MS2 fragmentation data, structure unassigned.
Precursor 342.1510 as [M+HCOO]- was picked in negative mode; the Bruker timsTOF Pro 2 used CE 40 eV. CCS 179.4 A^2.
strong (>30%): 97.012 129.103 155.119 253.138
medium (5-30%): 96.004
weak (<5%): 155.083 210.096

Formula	C14H23N3O2S
Smiles	CC(CC)C(NC(N)=O)C(=O)NC(C)Cc1cccs1
